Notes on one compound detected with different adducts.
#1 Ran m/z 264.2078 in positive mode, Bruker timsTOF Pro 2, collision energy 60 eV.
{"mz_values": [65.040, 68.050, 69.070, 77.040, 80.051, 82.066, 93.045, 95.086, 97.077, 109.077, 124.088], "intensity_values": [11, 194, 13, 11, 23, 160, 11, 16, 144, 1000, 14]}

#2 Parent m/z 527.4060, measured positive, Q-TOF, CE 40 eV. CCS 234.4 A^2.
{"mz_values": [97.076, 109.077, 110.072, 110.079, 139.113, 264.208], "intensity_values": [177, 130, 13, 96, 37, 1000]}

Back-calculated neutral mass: 263.2005 from 264.2078 as [M+H]+, 263.1994 from 527.4060 as [2M+H]+.
formula	C15H25N3O
fragments	from the [2M+H]+ precursor, 264.208 C15H26N3O+, 139.113 C9H15O+, 109.077 C6H9N2+, 97.076 C5H9N2+
smiles	Cc1n[nH]c(C)c1CNC(=O)CC1CCCCC1C
